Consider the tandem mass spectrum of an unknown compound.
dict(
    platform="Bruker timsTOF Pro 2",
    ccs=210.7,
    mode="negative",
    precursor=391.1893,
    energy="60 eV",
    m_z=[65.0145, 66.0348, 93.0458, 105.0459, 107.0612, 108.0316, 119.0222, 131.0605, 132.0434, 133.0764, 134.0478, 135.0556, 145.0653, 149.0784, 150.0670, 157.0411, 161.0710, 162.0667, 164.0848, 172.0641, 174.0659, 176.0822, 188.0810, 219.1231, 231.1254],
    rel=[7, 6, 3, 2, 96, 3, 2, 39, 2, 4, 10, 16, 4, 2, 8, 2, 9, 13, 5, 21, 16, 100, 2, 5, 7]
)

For [M-H]- the neutral molecule weighs 391.1893 + 1.0073 = 392.1966.
Of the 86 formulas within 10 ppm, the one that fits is C21H24N6O2 (+1.3 ppm, RDBE 13).
Fragment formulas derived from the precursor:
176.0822 C9H10N3O-, loss of C12H13N3O
174.0659 C9H8N3O-, loss of C12H15N3O
135.0556 C7H7N2O-, loss of C14H16N4O
131.0605 C8H7N2-, loss of C13H16N4O2
107.0612 C6H7N2-, loss of C15H16N4O2
Substructure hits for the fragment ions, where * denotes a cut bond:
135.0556 *C(=O)c1cc(C2CC2)[nH]n1
107.0612 *c1cc(C2CC2)[nH]n1
Identified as Cc1ccccc1-c1noc(CN2CCN(C(=O)c3cc(C4CC4)[nH]n3)CC2)n1 (molecular formula C21H24N6O2).
